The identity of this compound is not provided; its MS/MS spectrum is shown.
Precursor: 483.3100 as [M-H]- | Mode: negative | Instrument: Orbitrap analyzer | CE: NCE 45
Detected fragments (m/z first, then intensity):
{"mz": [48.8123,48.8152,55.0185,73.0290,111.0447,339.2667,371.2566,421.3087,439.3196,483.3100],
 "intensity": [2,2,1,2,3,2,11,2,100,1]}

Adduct [M-H]- -> M = 483.3100 + 1.0073 = 484.3173 Da
Even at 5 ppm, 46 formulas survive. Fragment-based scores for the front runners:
C23H41FN6O4 -0.1 ppm, 97%
C25H44F4O4 -0.6 ppm, 97%
C24H45N4O4P -1.2 ppm, 97%
C20H42F2N6O5 -2.5 ppm, 97%
C30H44O5 -3.3 ppm, 97%
Fragment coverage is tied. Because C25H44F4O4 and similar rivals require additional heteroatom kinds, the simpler C30H44O5 is chosen (-3.3 ppm; RDBE 9).
Annotated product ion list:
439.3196 C29H43O3-, loss of carbon dioxide (CO2)
371.2566 C24H35O3-, loss of C6H8O2
Classification: Lipids and lipid-like molecules > Prenol lipids > Triterpenoids
Best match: (24E)-3-Oxolanosta-8,24-diene-21,26-dioic acid (C30H44O5), SMILES CC(=CCCC(C(=O)O)C1CCC2(C)C3=C(CCC12C)C1(C)CCC(=O)C(C)(C)C1CC3)C(=O)O
